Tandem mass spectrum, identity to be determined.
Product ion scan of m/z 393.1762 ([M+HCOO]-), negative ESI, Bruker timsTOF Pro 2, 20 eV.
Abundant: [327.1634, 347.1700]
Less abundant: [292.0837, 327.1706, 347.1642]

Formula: C15H23F3N4O2
Smiles: Cc1nn(CC(F)(F)F)c(C)c1C(C)NC(=O)N1CCCC(O)C1
Name: N-{1-[3,5-dimethyl-1-(2,2,2-trifluoroethyl)-1H-pyrazol-4-yl]ethyl}-3-hydroxypiperidine-1-carboxamide
